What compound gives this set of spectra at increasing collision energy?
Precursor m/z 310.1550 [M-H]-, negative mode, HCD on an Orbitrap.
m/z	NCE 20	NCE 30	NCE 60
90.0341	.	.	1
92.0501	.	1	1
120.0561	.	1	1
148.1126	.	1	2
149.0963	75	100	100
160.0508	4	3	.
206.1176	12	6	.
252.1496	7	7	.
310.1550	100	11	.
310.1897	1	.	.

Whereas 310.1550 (C18H20N3O2-) is the most intense fragment under gentle conditions, 149.0963 (C10H13O-) prevails under harsh ones.
{"fragments": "206.1176 C12H16NO2-; 149.0963 C10H13O-", "formula": "C18H21N3O2", "smiles": "CC(C)(C)c1ccccc1OCC(=O)NN=Cc1ccncc1"}
